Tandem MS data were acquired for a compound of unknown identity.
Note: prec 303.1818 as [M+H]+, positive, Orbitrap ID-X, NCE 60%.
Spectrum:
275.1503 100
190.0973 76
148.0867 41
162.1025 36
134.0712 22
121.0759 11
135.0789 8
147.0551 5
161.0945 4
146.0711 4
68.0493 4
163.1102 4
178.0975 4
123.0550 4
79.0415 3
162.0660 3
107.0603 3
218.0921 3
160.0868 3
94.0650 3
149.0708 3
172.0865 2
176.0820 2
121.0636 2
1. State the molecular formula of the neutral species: C16H22N4O2
2. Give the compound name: 4-(6-cyclobutylpyrimidin-4-yl)-N-cyclopropylmorpholine-2-carboxamide
3. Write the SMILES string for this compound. O=C(NC1CC1)C1CN(c2cc(C3CCC3)ncn2)CCO1
